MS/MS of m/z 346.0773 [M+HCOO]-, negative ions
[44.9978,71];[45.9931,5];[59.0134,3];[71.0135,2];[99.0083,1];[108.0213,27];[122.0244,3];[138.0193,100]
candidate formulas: C13H14ClF2N3O (-0.8 ppm), C11H10F3N5O2 (+1.5 ppm), C12H15NO8 (-2.2 ppm), C13H16FNO4S (+2.3 ppm); 20 CHNOPSFCl formulas within 5 ppm
formula: C12H15NO8
diagnostic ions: 59.0134 = acetate or sugar cross-ring ion
rdbe: 6
smiles: O=[N+]([O-])c1ccccc1OC1OC(CO)C(O)C(O)C1O
instrument: Orbitrap ID-X
collision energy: NCE 60
